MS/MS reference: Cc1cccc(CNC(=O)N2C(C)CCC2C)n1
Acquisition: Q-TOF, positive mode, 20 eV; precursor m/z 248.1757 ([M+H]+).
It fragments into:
{"peakList": [[149.072,100],[100.113,16],[126.092,9],[106.066,8],[248.176,5],[83.086,2]]}
CCS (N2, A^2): 158.6
